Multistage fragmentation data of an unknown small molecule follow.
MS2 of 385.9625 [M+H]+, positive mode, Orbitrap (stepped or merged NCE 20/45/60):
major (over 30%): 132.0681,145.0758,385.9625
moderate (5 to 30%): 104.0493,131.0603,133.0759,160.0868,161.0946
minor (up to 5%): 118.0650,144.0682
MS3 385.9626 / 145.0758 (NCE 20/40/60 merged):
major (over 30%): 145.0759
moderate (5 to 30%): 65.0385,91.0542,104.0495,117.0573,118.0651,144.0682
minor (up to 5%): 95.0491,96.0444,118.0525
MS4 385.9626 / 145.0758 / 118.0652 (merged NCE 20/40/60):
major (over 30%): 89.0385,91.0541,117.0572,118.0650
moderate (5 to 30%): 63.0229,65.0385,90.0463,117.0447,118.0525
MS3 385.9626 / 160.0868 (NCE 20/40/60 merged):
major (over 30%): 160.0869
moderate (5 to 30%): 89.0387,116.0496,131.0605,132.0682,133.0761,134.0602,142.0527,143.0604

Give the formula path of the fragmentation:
C13H13BrN3O2S2+, minus C4H4BrNO2S2 gives C9H9N2+, minus CHN gives C8H8N+
C13H13BrN3O2S2+, minus C4H3BrO2S2 gives C9H10N3+
formula: C13H12BrN3O2S2
smiles: C(Cc1c[nH]c2ncccc12)NS(=O)(=O)c1ccc(Br)s1
name: 5-BROMO-N-(2-{1H-PYRROLO[2,3-B]PYRIDIN-3-YL}ETHYL)THIOPHENE-2-SULFONAMIDE
